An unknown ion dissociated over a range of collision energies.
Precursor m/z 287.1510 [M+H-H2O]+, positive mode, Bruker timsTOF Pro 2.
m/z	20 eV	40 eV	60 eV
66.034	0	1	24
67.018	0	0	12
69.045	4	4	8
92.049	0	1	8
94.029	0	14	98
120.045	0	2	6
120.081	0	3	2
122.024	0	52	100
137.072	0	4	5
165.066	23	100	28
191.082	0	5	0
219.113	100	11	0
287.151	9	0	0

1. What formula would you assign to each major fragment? 94.029 C5H4NO+, 66.034 C4H4N+
2. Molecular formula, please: C15H20N4O3
3. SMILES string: c1(C2(CNC(=O)NC(C(N)=O)C(N)=O)CC2)ccccc1C
